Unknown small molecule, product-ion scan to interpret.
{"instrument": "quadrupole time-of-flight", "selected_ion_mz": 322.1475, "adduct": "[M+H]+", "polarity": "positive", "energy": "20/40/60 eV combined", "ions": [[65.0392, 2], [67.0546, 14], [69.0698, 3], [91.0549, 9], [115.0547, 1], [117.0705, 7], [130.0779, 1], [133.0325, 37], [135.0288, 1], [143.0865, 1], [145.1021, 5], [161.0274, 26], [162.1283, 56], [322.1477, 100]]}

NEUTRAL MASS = 321.1399
PRECURSOR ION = C17H24NO3S+
FORMULA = C17H23NO3S
RDBE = 7
GROUPS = amide, benzene ring, pyrrolidine
SMILES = C(c1ccccc1)C1CCN(C(=O)C2CCS(=O)(=O)CC2)C1
NAME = 4-(3-benzylpyrrolidine-1-carbonyl)-1lambda6-thiane-1,1-dione
